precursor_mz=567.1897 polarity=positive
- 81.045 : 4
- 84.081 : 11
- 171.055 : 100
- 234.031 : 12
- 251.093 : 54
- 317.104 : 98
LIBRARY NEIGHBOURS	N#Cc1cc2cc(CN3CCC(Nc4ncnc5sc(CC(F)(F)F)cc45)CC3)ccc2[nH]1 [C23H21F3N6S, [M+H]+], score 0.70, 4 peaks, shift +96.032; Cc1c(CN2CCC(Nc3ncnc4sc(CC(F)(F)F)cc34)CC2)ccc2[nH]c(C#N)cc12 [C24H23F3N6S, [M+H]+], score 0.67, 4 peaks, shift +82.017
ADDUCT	[M+H]+
NEUTRAL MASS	566.1824
FORMULA	C27H25F3N8OS
FRAGMENTS	317.104 C13H16F3N4S+; 251.093 C14H11N4O+; 171.055 C10H7N2O+
DIAGNOSTIC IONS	84.081 = tetrahydropyridinium (piperidine type)
SMILES	N#Cc1cc2cc(CN3CCC(Nc4ncnc5sc(CC(F)(F)F)cc45)CC3)c(O)cc2n1Cc1cn[nH]c1
INSTRUMENT	Orbitrap ID-X
COLLISION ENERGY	NCE 30
